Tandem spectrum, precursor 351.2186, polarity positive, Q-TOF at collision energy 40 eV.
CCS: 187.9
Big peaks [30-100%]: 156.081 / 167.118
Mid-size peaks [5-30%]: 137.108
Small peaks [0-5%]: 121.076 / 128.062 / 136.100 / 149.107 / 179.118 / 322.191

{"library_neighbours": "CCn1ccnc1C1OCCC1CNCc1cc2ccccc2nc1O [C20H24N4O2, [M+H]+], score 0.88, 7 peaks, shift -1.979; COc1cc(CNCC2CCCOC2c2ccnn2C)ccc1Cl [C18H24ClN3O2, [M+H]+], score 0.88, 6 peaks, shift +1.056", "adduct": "[M+H]+", "candidate_formulas": "C21H26N4O (+1.9 ppm), C13H30N6O3S (+3.8 ppm), C15H28F2N4O3 (-4.6 ppm), C17H32ClFN2O2 (-6.6 ppm); 27 CHNOPSFCl formulas within 10 ppm", "formula": "C21H26N4O", "fragments": "167.118 C9H15N2O+; 156.081 C11H10N+; 149.107 C9H13N2+; 137.108 C8H13N2+", "smiles": "CCn1ccnc1C1OCCC1CNCc1ccc2nc(C)ccc2c1"}
